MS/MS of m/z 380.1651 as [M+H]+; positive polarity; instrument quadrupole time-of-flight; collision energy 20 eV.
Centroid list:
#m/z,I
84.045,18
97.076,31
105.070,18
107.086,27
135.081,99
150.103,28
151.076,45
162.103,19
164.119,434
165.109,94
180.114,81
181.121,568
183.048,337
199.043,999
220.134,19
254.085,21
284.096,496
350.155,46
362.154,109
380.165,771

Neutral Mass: 379.1566
Precursor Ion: C18H26N3O4S+
Fragments: 362.154 C18H24N3O3S+; 350.155 C17H24N3O3S+; 284.096 C13H18NO4S+; 199.043 C9H11O3S+; 183.048 C9H11O2S+; 180.114 C9H14N3O+; 164.119 C9H14N3+; 135.081 C9H11O+
Formula: C18H25N3O4S
Rdbe: 8
Smiles: CCn1cc(C2OCCC2NS(=O)(=O)c2ccc(OC)c(C)c2C)cn1
